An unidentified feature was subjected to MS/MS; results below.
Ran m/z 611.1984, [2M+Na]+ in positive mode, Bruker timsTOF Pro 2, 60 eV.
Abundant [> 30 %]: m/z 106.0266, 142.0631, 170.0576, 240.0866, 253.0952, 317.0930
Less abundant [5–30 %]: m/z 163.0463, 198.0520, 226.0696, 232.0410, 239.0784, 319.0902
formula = C14H18N2O3S
smiles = C(C(NC(=O)C(=O)NC1CC1)c1ccccc1)S(C)=O
